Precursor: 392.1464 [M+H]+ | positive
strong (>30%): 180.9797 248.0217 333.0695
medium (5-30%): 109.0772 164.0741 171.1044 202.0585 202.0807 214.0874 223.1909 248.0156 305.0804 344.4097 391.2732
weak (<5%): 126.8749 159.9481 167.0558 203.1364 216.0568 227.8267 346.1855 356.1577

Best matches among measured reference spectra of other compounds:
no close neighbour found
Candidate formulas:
C19H25N3O2S2 (+0.8 ppm), C12H23F2N3O9 (-2.8 ppm), C21H23F2NO2S (-6.7 ppm), C22H21N3O2S (+9.4 ppm); 121 CHNOPSFCl formulas within 10 ppm
Empirical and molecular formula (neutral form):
C19H25N3O2S2
Can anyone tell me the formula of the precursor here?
C19H26N3O2S2+
Please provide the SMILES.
CCN(CC(=O)NC(C)C)C(=O)c1c(-n2cccc2)sc2c1CCSC2
MS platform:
Bruker timsTOF Pro 2
Which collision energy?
20/40/60 eV combined
Collision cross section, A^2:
205.7
